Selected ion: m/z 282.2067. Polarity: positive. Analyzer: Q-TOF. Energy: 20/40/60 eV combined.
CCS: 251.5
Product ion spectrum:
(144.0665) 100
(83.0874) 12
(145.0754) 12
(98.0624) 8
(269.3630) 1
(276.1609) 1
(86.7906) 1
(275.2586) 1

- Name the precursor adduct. [M+H]+
- Exact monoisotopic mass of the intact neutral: 281.1991
- Elemental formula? C16H27NO3
- Structure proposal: CC1CCC(C(C)C)C(OC(=O)CNC(=O)C2CC2)C1
